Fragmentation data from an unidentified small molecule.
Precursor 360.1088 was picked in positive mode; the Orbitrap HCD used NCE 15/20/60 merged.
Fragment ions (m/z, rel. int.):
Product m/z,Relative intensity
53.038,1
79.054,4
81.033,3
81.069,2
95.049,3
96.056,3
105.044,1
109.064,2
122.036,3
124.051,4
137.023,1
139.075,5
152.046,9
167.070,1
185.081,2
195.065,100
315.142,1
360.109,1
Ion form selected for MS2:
[M+H]+
Deduce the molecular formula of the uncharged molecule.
C18H17NO7
Connectivity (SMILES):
c1coc(-c2cc(COC(=O)c3cc(OC)c(OC)c(OC)c3)no2)c1
